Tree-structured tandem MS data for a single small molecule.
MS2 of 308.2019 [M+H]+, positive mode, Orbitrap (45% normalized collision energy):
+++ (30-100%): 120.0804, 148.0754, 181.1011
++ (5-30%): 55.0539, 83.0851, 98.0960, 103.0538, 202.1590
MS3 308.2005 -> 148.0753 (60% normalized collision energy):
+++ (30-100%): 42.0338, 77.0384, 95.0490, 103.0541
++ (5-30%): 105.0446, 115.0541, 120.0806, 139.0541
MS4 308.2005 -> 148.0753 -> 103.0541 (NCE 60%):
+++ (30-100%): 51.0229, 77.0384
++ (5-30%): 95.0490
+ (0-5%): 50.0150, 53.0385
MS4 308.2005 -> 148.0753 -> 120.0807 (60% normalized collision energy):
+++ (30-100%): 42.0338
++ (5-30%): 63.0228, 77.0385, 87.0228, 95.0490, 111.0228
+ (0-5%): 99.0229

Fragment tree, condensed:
C21H26NO+ -(C12H16)-> C9H10NO+ -(CH3NO)-> C8H7+
C21H26NO+ -(C12H16)-> C9H10NO+ -(CO)-> C8H10N+
Question: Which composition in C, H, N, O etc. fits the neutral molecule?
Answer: C21H25NO
Question: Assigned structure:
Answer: c1ccccc1C(C)(C(=O)NC1CCCCC1)c1ccccc1
